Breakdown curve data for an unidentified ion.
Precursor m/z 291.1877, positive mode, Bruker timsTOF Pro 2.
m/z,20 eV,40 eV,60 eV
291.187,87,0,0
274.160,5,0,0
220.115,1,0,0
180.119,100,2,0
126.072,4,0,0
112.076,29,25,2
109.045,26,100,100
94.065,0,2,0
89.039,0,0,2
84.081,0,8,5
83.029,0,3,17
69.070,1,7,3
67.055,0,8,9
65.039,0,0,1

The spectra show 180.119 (C11H15FN+) as the strongest signal at low energy, with 109.045 (C7H6F+) taking its place at high energy.
What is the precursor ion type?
[M+H]+
List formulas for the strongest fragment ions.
180.119 C11H15FN+, 112.076 C6H10NO+, 109.045 C7H6F+
Assigned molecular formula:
C17H23FN2O
Translate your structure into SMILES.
NC1CCC(C(=O)N(Cc2ccc(F)cc2)CC2CC2)C1
Which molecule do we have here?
3-amino-N-(cyclopropylmethyl)-N-[(4-fluorophenyl)methyl]cyclopentane-1-carboxamide
